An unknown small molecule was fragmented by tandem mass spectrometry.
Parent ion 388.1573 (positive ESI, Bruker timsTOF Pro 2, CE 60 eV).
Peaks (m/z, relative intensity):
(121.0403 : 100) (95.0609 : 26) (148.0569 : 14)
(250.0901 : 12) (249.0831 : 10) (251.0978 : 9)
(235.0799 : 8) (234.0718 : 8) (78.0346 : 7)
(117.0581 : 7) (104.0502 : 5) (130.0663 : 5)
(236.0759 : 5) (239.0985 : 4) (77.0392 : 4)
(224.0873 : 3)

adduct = [M+H]+
formula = C22H18FN5O
smiles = O=C(NCc1cn(-c2ccccc2)nc1-c1ccc(F)cc1)Nc1cccnc1
